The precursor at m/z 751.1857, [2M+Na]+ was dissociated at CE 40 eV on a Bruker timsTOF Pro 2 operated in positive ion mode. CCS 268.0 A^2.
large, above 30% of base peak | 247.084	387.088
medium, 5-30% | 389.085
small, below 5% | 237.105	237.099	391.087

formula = C21H17ClN2O2
smiles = O=C(C1Cc2cc(Cl)ccc2O1)N(Cc1ccccc1)c1ccccn1
